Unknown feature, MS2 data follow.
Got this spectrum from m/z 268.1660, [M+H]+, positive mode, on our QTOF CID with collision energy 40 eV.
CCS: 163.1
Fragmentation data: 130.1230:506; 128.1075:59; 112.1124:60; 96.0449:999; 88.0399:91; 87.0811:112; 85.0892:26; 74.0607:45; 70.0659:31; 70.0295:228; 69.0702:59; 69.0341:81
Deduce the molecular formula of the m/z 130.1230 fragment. C7H16NO+
Lost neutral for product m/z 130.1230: C6H6N2O2
What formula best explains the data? C13H21N3O3
How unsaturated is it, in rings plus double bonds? 5
Proposed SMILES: CCC1(C)CN(C(=O)NCc2ncoc2C)CCO1
